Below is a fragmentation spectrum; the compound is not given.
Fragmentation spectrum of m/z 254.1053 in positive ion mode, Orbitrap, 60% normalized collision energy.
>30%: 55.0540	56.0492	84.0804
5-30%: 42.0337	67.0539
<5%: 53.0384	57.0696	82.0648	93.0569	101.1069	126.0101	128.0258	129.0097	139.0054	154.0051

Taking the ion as [M+H]+, the neutral mass is 254.1053 - 1.0073 = 253.0980 Da.
Got 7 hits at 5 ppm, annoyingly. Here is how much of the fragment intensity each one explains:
C11H16N3O2P 0.0 ppm, 100%
C12H16ClN3O -0.7 ppm, 100%
C10H12FN5O2 +2.1 ppm, 100%
Both C12H16ClN3O and C11H16N3O2P account for the product ions equally. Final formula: C12H16ClN3O (-0.7 ppm, RDBE 6).
Given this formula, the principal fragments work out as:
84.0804 C5H10N+, loss of C7H7ClN2O; tetrahydropyridinium (piperidine type)
67.0539 C5H7+, loss of C7H10ClN3O
56.0492 C3H6N+, loss of C9H11ClN2O
55.0540 C4H7+, loss of C8H10ClN3O
42.0337 C2H4N+, loss of C10H13ClN2O
Putative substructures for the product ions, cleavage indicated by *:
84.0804 *C1CCNCC1
Pretty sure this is C(=O)(Nc1cccc(Cl)c1)NC1CCNCC1 - formula checks out as C12H16ClN3O.
